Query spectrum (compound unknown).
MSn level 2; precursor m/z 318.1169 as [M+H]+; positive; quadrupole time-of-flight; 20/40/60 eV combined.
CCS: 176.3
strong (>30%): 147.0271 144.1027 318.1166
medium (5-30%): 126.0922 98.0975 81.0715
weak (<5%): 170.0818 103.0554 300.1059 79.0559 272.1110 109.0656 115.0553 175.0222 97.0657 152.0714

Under [M+H]+, neutral M equals 318.1169 - 1.0073 = 317.1096 Da.
10 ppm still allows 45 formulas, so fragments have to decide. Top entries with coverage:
C12H14F3N5O2 -1.1 ppm, 100%
C17H19NO3S +3.3 ppm, 100%
C11H20N5O2PS +6.6 ppm, 100%
C14H17F2NO5 +6.8 ppm, 100%
Both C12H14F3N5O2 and C17H19NO3S rationalize the MS/MS pattern to the same extent, and the correct formula is C17H19NO3S (+3.3 ppm, RDBE 9).
Fragment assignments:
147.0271 C9H7S+, loss of C8H13NO3
144.1027 C7H14NO2+, loss of C10H6OS
126.0922 C7H12NO+, loss of C10H8O2S
98.0975 C6H12N+, loss of C11H8O3S
81.0715 C6H9+, loss of C11H11NO3S
Substructures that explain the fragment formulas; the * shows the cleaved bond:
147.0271 *Cc1csc2ccccc12
144.1027 *N1CC(C(=O)O)CCC1C
98.0975 *C1CCC(C)N(*)C1
So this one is 1-[2-(1-benzothiophen-3-yl)acetyl]-6-methylpiperidine-3-carboxylic acid, C17H19NO3S, with SMILES CC1CCC(C(=O)O)CN1C(=O)Cc1csc2ccccc12.
